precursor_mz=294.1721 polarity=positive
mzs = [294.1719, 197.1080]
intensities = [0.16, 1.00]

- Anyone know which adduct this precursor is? [M+H]+
- What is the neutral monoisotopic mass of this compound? 293.1640
- What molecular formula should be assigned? C17H19N5
- Formula, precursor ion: C17H20N5+
- Identify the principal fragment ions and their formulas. 197.1080 C13H13N2+
- Which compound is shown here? 3,5-dimethyl-1-({1-phenyl-1H,4H,5H,6H-cyclopenta[c]pyrazol-3-yl}methyl)-1H-1,2,4-triazole
- Report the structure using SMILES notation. Cc1nc(C)n(Cc2nn(-c3ccccc3)c3c2CCC3)n1
- MS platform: Bruker timsTOF Pro 2
- Which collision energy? 20 eV
- Collision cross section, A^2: 175.4
